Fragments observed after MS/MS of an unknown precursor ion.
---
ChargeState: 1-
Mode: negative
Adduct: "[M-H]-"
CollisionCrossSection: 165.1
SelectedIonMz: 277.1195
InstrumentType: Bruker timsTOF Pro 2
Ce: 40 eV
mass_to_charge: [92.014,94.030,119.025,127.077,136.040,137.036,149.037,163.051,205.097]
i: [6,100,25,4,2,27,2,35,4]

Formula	C14H18N2O4
Smiles	CCOC(=O)C1CCCN(C(=O)c2cccnc2O)C1
